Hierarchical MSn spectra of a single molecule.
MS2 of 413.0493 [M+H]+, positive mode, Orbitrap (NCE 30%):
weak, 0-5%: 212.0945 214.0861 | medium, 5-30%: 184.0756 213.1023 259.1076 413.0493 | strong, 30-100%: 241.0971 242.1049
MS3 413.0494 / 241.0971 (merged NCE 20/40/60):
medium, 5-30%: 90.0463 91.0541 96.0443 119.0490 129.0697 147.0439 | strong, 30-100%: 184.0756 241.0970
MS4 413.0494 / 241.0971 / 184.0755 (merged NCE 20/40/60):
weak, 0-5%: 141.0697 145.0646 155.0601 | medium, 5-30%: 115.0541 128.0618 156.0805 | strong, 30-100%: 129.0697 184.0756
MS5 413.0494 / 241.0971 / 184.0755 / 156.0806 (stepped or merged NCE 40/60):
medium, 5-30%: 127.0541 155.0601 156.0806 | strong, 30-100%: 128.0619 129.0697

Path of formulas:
C20H18BrN2O3+, minus C6H5BrO gives C14H13N2O2+, minus C2H3NO gives C12H10NO+, minus CO gives C11H10N+
Molecular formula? C20H17BrN2O3
Molecular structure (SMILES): c1cncc(NC(=O)c2ccc(OC)c(COc3ccccc3Br)c2)c1
What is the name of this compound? 3-[(2-bromophenoxy)methyl]-4-methoxy-N-(3-pyridinyl)benzamide
